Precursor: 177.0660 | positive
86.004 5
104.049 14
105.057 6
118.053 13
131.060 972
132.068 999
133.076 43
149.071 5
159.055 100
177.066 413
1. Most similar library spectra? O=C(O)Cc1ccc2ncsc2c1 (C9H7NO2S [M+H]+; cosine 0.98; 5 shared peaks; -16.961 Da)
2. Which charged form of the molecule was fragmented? [M+H]+
3. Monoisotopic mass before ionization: 176.0586
4. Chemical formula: C9H8N2O2
5. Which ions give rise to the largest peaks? 159.055 C9H7N2O+; 132.068 C8H8N2+; 131.060 C8H7N2+
6. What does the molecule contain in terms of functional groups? carboxylic acid; pyridine
7. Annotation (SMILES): O=C(O)Cc1c[nH]c2cnccc12
8. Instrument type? Orbitrap ID-X
9. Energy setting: NCE 45
